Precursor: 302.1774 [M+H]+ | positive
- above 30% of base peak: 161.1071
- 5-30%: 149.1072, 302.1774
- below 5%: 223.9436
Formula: C16H20FN5
Fragments: 161.1071 C10H13N2+; 149.1072 C9H13N2+
Smiles: CCc1ncnc(NCc2cccnc2N2CCCC2)c1F
Instrument: Orbitrap ID-X
Collision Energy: NCE 15
